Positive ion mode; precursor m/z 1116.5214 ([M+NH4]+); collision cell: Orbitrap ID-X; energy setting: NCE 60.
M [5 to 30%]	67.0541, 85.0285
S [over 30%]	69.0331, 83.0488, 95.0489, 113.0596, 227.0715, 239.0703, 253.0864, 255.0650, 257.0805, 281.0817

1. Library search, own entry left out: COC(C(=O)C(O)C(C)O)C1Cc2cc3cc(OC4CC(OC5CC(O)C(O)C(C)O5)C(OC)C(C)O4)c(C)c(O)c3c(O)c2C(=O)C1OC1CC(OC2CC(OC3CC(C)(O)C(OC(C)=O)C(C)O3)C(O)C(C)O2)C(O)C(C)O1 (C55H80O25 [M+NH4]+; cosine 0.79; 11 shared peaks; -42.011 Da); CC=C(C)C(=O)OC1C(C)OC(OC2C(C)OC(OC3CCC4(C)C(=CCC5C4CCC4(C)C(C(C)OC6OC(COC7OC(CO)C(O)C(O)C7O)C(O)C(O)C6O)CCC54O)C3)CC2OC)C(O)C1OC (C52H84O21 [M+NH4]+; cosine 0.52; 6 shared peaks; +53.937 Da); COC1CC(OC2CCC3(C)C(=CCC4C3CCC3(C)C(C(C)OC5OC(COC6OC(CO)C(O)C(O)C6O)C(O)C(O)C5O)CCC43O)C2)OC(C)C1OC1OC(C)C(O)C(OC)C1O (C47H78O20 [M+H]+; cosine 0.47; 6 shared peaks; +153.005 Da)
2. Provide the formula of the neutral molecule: C53H78O24
3. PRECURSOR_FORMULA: C53H82NO24+
4. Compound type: Carbohydrates and carbohydrate conjugates
5. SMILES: COC(C(=O)C(O)C(C)O)C1Cc2cc3cc(OC4CC(OC5CC(O)C(O)C(C)O5)C(OC)C(C)O4)c(C)c(O)c3c(O)c2C(=O)C1OC1CC(OC2CC(OC3CC(C)(O)C(O)C(C)O3)C(O)C(C)O2)C(O)C(C)O1
